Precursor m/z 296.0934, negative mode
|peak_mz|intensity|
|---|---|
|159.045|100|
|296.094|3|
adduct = [M-H]-
candidate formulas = C17H15NO4 (+1.9 ppm), C15H12FN5O (-6.4 ppm), C9H17ClF5N3 (-8.2 ppm), C10H20NO7P (+9.9 ppm); 38 CHNOPSFCl formulas within 10 ppm
formula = C17H15NO4
precursor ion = C17H14NO4-
fragments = 159.045 C10H7O2-
smiles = Cc1ccc2oc(C(=O)NC(C)c3ccco3)cc(=O)c2c1
instrument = Bruker timsTOF Pro 2
collision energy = 20 eV
ccs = 174.9
